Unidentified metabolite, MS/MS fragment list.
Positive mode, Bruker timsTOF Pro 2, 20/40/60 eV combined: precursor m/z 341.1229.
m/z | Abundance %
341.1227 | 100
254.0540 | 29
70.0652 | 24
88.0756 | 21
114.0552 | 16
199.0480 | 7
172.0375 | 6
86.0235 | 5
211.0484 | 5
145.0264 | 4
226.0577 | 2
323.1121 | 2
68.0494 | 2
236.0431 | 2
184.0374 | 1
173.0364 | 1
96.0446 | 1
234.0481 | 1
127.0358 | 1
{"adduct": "[M+H]+", "neutral_mass": "340.1147", "precursor_ion": "C15H16F3N4O2+", "fragments": "254.0540 C11H7F3N3O+, 211.0484 C10H6F3N2+, 145.0264 C7H4F3+, 114.0552 C5H8NO2+, 88.0756 C4H10NO+, 86.0235 C3H4NO2+, 70.0652 C4H8N+", "diagnostic_ions": "70.0652 = pyrrolinium (proline/pyrrolidine immonium)", "formula": "C15H15F3N4O2", "rdbe": "9", "groups": "alcohol; urea; benzene ring; pyrrolidine; pyrazole; trifluoromethyl", "smiles": "c1(-n2cc(NC(=O)N3CCC(O)C3)cn2)ccc(C(F)(F)F)cc1"}
